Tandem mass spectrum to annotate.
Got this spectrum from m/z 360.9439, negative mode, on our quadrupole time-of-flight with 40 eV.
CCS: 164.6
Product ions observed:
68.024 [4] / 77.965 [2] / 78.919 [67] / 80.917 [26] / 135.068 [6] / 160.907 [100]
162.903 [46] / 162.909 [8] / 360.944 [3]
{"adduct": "[M-H]-", "formula": "C10H11BrN4O2S2", "smiles": "O=S(=O)(NC1CCCn2ncnc21)c1sccc1Br"}
